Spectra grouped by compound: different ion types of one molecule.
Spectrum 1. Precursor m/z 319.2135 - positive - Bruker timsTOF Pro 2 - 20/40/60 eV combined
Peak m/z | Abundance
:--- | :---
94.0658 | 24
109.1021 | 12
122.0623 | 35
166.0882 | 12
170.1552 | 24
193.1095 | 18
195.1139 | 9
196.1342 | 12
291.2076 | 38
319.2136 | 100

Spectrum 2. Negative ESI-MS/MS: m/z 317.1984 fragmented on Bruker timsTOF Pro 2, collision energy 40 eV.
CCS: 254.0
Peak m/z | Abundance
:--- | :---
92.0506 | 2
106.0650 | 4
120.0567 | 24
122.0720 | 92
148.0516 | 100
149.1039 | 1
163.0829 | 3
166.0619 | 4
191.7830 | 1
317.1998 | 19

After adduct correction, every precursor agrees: 318.2062 from 319.2135 as [M+H]+, 318.2057 from 317.1984 as [M-H]-.
{"formula": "C17H26N4O2", "fragments": "from the [M-H]- precursor, 166.0619 C7H8N3O2-; 148.0516 C7H6N3O-; 122.0720 C6H8N3-; 120.0567 C6H6N3-; 106.0650 C7H8N-", "smiles": "C1(C(=O)N2CCOC(C3CCCCC3)C2)CCCc2[nH]nnc21"}
